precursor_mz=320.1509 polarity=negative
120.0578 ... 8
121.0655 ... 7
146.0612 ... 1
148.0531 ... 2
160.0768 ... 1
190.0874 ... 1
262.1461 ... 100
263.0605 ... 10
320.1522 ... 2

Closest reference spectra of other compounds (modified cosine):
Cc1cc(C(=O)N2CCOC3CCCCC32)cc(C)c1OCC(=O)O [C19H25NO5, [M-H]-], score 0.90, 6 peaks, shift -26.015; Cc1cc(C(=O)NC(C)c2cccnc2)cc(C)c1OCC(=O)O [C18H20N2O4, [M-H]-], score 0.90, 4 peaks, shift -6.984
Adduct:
[M-H]-
Which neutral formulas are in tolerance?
C17H23NO5 (+1.7 ppm), C7H22ClF2N9O (-6.9 ppm), C16H24N3O2P (-7.6 ppm); 26 CHNOPSFCl formulas within 10 ppm
Formula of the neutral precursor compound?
C17H23NO5
Major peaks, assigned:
262.1461 C15H20NO3-, 121.0655 C8H9O-, 120.0578 C8H8O-
What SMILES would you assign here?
Cc1cc(C(=O)N2CCOCCC2C)cc(C)c1OCC(=O)O
Annotated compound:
2-[2,6-dimethyl-4-(5-methyl-1,4-oxazepane-4-carbonyl)phenoxy]acetic acid
Instrument:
Bruker timsTOF Pro 2
Collision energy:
20/40/60 eV combined
CCS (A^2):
177.9
